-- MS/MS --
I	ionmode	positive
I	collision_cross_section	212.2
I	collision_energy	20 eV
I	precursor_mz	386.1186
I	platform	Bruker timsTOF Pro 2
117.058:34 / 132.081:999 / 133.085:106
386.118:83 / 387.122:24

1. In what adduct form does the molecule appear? [M+H]+
2. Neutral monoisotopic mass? 385.1106
3. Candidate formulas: C19H17ClFN5O (+2.0 ppm), C22H16ClN5 (+4.9 ppm), C14H24ClNO9 (-6.8 ppm), C11H24Cl2F3N5S (+8.2 ppm), C19H14F3N5O (-9.7 ppm); 134 CHNOPSFCl formulas within 10 ppm
4. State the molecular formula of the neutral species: C19H17ClFN5O
5. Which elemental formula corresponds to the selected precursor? C19H18ClFN5O+
6. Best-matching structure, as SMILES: Cc1c(C(=O)NCc2ccc3c(c2)CNC3)nnn1-c1ccc(Cl)cc1F
7. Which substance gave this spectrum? 1-(4-chloro-2-fluorophenyl)-N-[(2,3-dihydro-1H-isoindol-5-yl)methyl]-5-methyl-1H-1,2,3-triazole-4-carboxamide
